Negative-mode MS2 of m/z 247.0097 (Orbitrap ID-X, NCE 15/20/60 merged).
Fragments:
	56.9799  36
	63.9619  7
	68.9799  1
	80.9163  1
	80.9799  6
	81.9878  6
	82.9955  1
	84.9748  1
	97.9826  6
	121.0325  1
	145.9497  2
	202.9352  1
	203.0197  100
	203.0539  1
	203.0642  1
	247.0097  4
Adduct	[M-H]-
Neutral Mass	248.0177
Formula	C9H12O4S2
Smiles	CC(C)(C)S(=O)(=O)c1ccc(C(=O)O)s1
